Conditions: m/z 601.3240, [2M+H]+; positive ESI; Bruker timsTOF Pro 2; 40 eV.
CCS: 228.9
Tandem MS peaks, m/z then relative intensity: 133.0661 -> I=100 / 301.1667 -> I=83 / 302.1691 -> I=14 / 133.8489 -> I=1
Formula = C16H20N4O2
Fragments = 301.1667 C16H21N4O2+; 133.0661 C9H9O+
Groups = amide, benzene ring, piperidine
Smiles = Cc1cccc(C(=O)N2CCC(c3nc(=O)[nH][nH]3)CC2)c1C
